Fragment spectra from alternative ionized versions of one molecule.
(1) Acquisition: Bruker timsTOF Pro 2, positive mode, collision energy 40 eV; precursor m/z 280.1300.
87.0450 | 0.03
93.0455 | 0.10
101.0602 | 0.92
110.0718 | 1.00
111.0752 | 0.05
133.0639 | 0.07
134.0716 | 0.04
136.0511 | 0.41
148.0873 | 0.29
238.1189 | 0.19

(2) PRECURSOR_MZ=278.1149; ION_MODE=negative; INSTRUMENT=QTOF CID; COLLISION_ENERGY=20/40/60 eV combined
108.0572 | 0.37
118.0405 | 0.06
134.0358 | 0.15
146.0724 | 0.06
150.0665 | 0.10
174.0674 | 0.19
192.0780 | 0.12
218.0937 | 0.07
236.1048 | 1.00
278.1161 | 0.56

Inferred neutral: 279.1227 from 280.1300 as [M+H]+; 279.1222 from 278.1149 as [M-H]-
1. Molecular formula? C13H17N3O4
2. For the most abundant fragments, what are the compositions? from the [M+H]+ precursor, 238.1189 C11H16N3O3+; 148.0873 C8H10N3+; 136.0511 C6H6N3O+; 110.0718 C5H8N3+; 101.0602 C5H9O2+
3. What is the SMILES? CC(=O)Nc1ncccc1NC(=O)C1OCCOC1C
